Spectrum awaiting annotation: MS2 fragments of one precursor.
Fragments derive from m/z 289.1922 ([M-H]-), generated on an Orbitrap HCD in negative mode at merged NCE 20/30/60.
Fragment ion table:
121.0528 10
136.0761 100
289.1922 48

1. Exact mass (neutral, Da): 290.1994
2. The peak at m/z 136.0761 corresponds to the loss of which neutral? C9H15NO
3. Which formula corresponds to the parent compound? C17H26N2O2
4. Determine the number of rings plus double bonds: 6
5. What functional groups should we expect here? amide, phenol, secondary amine, benzene ring, piperidine
6. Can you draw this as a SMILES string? CCc1ccc(O)c(NC(=O)CC(C)C2CCCNC2)c1
